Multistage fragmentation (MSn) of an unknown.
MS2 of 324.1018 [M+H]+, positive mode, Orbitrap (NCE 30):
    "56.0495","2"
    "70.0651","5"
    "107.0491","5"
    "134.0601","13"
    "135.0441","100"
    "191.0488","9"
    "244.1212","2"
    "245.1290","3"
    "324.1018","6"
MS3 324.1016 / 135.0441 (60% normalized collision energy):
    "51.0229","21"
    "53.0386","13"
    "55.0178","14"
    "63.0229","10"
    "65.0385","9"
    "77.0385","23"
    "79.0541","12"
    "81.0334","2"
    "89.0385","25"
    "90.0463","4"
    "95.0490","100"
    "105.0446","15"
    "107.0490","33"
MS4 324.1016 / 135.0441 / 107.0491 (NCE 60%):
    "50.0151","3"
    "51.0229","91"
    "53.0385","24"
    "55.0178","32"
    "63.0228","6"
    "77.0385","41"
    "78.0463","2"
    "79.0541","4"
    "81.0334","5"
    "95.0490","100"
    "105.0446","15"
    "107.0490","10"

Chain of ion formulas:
C14H18N3O4S+, minus C6H11N3O2S gives C8H7O2+, minus CO gives C7H7O+
- Candidate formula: C14H17N3O4S
- Elucidated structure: CCn1cc(S(=O)(=O)NCc2ccc(C(=O)O)cc2)nc1C
